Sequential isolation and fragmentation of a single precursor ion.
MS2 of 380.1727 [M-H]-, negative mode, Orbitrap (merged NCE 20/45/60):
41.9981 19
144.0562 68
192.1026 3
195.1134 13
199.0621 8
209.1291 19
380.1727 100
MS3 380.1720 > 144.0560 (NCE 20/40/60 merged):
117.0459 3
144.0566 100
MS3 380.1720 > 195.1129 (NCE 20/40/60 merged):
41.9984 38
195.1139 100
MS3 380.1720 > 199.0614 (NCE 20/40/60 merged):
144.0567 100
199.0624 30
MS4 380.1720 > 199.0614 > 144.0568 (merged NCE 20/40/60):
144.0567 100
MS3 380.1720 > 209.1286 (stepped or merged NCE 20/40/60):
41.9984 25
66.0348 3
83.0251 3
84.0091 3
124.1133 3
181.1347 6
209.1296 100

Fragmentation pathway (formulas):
C20H22N5O3- -(C12H16N2O3)-> C8H6N3-
C20H22N5O3- -(C10H7N3O)-> C10H15N2O2-
C20H22N5O3- -(C10H15NO2)-> C10H7N4O- -(C2HNO)-> C8H6N3-
C20H22N5O3- -(C9H5N3O)-> C11H17N2O2-
What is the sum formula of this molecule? C20H23N5O3
2D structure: CC1CC(C)CC2(C1)NC(=O)N(CC(=O)Nc1ccc3nccnc3c1)C2=O
